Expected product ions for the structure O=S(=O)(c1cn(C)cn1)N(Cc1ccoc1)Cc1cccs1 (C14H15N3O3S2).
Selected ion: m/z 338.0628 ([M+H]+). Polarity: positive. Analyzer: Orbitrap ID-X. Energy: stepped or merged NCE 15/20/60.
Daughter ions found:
peak_list = [(53.0383, 36, "C4H5+"), (81.0332, 78, "C5H5O+"), (97.0103, 999, "C5H5S+"), (105.0696, 38), (115.0540, 295), (116.0618, 54), (134.0183, 123), (135.0261, 70), (147.0257, 21), (149.0417, 238), (159.0262, 35), (162.0329, 379, "C4H8N3O2S+"), (163.0171, 77), (177.0367, 964, "C10H9OS+"), (338.0626, 37, "C14H16N3O3S2+")]
